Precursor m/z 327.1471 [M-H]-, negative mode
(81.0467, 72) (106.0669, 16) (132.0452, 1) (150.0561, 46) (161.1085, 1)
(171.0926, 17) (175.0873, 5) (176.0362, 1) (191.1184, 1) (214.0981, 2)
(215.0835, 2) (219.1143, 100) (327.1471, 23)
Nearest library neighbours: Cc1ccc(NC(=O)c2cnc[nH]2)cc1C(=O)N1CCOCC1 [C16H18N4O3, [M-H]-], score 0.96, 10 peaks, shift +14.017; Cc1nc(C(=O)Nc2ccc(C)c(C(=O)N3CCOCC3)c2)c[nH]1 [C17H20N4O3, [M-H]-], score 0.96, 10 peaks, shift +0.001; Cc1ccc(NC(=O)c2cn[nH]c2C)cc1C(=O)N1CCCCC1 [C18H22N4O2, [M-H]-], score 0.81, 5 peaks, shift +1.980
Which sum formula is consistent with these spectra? C17H20N4O3
Structure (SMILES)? Cc1ccc(NC(=O)c2nc[nH]c2C)cc1C(=O)N1CCOCC1
Compound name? 5-methyl-N-[4-methyl-3-(morpholine-4-carbonyl)phenyl]-1H-imidazole-4-carboxamide
Instrument: Bruker timsTOF Pro 2
CE: 40 eV
Collision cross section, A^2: 184.4
